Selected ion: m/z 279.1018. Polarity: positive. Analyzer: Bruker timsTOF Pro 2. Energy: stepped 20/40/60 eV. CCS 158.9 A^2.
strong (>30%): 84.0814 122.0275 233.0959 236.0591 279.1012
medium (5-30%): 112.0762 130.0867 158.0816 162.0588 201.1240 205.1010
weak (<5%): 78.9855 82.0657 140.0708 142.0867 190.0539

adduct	[M+H]+
formula	C10H18N2O5S
smiles	CN(CC(=O)N1CCC(C)(C(=O)O)C1)S(C)(=O)=O
